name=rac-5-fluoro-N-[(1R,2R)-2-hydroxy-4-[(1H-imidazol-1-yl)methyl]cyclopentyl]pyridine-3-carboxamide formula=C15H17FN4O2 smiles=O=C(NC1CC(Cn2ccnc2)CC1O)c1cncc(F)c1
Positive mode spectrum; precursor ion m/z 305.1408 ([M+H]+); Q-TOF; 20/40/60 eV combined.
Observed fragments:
# +++, over 30%
96.025 [C5H3FN+], 124.020 [C6H3FNO+], 305.142 [C15H18FN4O2+]
# ++, 5 to 30%
69.045 [C3H5N2+], 76.019, 77.039, 79.055, 97.065 [C6H9O+], 141.046 [C6H6FN2O+], 219.093 [C12H12FN2O+], 237.104 [C12H14FN2O2+]
